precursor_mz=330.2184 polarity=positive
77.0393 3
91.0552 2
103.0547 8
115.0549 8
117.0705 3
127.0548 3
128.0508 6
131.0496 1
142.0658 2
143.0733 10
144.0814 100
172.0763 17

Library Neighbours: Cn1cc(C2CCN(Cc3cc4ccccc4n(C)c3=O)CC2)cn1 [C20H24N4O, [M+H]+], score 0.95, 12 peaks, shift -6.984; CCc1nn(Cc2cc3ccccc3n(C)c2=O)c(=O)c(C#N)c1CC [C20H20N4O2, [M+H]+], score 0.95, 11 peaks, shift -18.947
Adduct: [M+H]+
Formula: C19H27N3O2
Fragments: 172.0763 C11H10NO+; 144.0814 C10H10N+; 143.0733 C10H9N+
Smiles: CC(C(=O)NC(C)(C)C)N(C)Cc1cc2ccccc2n(C)c1=O
Name: N-tert-butyl-2-{methyl[(1-methyl-2-oxo-1,2-dihydroquinolin-3-yl)methyl]amino}propanamide
Instrument: Bruker timsTOF Pro 2
Collision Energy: 60 eV
Ccs: 185.1
